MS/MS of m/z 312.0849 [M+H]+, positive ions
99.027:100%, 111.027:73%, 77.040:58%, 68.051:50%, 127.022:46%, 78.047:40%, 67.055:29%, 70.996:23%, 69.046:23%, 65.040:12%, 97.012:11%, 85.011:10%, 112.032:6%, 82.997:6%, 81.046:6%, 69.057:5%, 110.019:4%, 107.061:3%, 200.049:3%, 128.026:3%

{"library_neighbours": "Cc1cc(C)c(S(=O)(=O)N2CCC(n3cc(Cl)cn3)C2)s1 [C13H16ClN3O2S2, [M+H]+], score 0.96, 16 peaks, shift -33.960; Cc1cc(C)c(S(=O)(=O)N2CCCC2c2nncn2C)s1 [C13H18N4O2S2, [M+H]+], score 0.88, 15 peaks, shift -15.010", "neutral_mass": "311.0762", "formula": "C13H17N3O2S2", "fragments": "111.027 C6H7S+; 99.027 C5H7S+; 97.012 C5H5S+; 69.046 C3H5N2+; 68.051 C4H6N+", "smiles": "c1ccnn1C1CCN(S(=O)(=O)c2sc(C)cc2C)C1", "instrument": "Bruker timsTOF Pro 2", "collision_energy": "60 eV", "ccs": "165.7"}
